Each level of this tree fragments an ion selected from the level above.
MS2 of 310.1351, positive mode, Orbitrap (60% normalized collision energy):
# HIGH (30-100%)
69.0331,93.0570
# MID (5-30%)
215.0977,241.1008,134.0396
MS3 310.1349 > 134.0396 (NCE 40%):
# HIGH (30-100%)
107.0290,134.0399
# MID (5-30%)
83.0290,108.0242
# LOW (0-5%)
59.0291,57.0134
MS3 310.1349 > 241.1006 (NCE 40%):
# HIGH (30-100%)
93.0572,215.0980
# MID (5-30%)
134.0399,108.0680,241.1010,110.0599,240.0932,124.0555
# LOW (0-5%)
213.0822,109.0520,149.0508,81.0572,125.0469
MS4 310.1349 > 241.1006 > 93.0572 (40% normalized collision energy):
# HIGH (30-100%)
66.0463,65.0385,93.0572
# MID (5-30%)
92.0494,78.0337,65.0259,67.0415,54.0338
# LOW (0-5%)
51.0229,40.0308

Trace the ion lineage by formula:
C18H17FN3O+ -(C4H5O)-> C14H12FN3+
adduct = [M+H]+
formula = C18H16FN3O
class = Azoles / Imidazoles
name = N-[2-(4-fluorophenyl)-7-methylimidazo[1,2-a]pyridin-3-yl]cyclopropanecarboxamide
smiles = Cc1ccn2c(NC(=O)C3CC3)c(-c3ccc(F)cc3)nc2c1
